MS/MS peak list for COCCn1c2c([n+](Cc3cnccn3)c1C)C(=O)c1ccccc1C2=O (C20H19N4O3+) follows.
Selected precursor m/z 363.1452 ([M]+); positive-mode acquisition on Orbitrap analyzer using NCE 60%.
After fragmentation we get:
42.0338 14
59.0489 78
66.0336 58
93.0445 76
111.0550 100
264.0782 5
305.1048 8
